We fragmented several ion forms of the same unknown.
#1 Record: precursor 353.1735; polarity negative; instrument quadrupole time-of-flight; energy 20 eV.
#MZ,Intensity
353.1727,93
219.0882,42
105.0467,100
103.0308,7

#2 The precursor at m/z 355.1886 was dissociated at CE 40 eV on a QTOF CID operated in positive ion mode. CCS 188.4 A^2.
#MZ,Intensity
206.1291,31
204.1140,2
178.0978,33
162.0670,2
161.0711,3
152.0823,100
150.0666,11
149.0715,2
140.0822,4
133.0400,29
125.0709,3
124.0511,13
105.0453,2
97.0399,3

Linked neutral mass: 354.1808 from 353.1735 as [M-H]-; 354.1813 from 355.1886 as [M+H]+
Which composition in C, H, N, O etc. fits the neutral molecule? C18H22N6O2
Key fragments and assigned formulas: from the [M+H]+ precursor, 206.1291 C11H16N3O+, 178.0978 C9H12N3O+, 152.0823 C7H10N3O+, 133.0400 C7H5N2O+, 124.0511 C5H6N3O+
Structure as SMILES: O=c1c(N2CCC(NC(=O)c3cc(C#N)cn3C)CC2)nccn1CC
